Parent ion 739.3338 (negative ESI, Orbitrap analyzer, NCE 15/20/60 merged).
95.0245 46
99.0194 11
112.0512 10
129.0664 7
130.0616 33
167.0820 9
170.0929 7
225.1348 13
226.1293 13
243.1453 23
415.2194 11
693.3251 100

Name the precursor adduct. [M+HCOO]-
Give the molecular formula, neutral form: C33H43FN10O6
Identify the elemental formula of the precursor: C34H44FN10O8-
double_bond_equivalents: 17
SMILES: NC(=O)C(Cc1c[nH]c2ccccc12)NC(=O)CNC(=O)C(CCCN=C(N)N)NC(=O)C1CC(O)CN1C(=O)C(N)Cc1ccc(F)cc1
Which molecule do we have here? Nemifitide
